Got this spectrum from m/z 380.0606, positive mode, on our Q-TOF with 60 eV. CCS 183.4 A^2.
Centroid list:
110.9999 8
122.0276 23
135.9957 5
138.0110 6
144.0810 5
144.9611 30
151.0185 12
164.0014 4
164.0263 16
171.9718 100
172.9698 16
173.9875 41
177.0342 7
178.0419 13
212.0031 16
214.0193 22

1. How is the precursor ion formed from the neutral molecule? [M+H]+
2. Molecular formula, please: C14H19Cl2N3O3S
3. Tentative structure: CN(CC(=O)NC1CCN(c2ccc(Cl)cc2Cl)C1)S(C)(=O)=O
4. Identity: N-[1-(2,4-dichlorophenyl)pyrrolidin-3-yl]-2-(N-methylmethanesulfonamido)acetamide
